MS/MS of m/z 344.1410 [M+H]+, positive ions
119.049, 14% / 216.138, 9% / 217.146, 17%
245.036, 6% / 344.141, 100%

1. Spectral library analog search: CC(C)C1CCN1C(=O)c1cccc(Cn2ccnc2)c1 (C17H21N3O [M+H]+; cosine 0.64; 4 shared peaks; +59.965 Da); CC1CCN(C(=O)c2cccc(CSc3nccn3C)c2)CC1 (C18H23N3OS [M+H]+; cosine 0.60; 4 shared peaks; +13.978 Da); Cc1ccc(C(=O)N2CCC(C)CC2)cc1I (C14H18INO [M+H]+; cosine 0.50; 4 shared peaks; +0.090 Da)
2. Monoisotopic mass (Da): 343.1339
3. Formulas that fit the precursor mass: C20H22ClNO2 (-0.5 ppm), C10H19F6N3O3 (+1.9 ppm), C15H22ClF4NO (+3.3 ppm), C14H22F4NO2P (+3.8 ppm), C21H17N3O2 (+4.8 ppm); 28 CHNOPSFCl formulas within 5 ppm
4. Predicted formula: C20H22ClNO2
5. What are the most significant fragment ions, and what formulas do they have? 217.146 C14H19NO+; 216.138 C14H18NO+; 119.049 C8H7O+
6. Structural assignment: CC1CCCCN1C(=O)c1cccc(COc2ccccc2Cl)c1
7. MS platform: Orbitrap ID-X
8. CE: NCE 20
